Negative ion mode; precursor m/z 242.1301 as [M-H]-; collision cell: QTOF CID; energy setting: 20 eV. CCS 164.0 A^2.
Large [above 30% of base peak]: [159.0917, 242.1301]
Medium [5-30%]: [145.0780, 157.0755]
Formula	C14H17N3O
Smiles	Cc1cc2ncn(CC(=O)NC3CC3)c2cc1C
